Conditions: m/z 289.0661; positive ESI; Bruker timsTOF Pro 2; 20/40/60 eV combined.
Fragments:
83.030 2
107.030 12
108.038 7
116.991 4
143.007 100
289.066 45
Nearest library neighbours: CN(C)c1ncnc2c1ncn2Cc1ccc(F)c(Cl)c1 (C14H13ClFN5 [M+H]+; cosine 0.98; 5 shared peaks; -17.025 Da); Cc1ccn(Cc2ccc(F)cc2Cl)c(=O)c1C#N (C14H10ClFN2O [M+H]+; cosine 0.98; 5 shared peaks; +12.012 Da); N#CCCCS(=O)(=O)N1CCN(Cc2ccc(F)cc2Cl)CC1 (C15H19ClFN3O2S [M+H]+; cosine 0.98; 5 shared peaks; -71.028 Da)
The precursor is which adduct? [M+H]+
From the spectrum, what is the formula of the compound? C14H10ClFN4
Proposed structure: Fc1ccc(Cl)c(Cn2ccnc2-c2cnccn2)c1
Identify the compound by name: 2-{1-[(2-chloro-5-fluorophenyl)methyl]-1H-imidazol-2-yl}pyrazine
